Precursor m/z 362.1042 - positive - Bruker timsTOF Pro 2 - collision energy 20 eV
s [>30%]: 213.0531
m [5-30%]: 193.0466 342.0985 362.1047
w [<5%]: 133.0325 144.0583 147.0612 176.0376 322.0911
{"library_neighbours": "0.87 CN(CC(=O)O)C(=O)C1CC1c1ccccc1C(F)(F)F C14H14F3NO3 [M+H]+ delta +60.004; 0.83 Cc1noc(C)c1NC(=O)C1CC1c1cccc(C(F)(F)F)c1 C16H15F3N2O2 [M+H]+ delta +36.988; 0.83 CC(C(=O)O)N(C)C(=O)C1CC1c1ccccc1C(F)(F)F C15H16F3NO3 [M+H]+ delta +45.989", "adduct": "[M+H]+", "formula": "C16H18F3NO3S", "fragments": "342.0985 C16H18F2NO3S+, 213.0531 C11H8F3O+", "neutral_losses": "FH (hydrogen fluoride) to 342.0985", "groups": "amide, sulfone, benzene ring, trifluoromethyl", "name": "N-(1,1-dioxo-1lambda6-thian-4-yl)-2-[2-(trifluoromethyl)phenyl]cyclopropane-1-carboxamide", "smiles": "O=C(NC1CCS(=O)(=O)CC1)C1CC1c1ccccc1C(F)(F)F"}
